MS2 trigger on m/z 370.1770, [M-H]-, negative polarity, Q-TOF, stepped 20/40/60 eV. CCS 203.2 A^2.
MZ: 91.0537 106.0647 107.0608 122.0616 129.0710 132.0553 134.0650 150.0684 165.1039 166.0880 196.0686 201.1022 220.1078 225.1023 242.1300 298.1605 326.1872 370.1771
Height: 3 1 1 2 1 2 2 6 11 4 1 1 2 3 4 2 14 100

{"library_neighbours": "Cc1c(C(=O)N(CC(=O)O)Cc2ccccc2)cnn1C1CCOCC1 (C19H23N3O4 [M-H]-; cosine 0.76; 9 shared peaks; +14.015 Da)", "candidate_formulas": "C20H25N3O4 (-0.6 ppm), C15H34ClN3OS2 (+2.9 ppm), C13H30FN5O2S2 (+4.8 ppm); 59 CHNOPSFCl formulas within 10 ppm", "formula": "C20H25N3O4", "precursor_ion": "C20H24N3O4-", "fragments": "326.1872 C19H24N3O2-; 165.1039 C9H13N2O-; 150.0684 C7H8N3O-", "smiles": "Cc1c(C(=O)N(Cc2ccccc2)C(C)C(=O)O)cnn1C1CCOCC1", "name": "2-{N-benzyl-1-[5-methyl-1-(oxan-4-yl)-1H-pyrazol-4-yl]formamido}propanoic acid"}
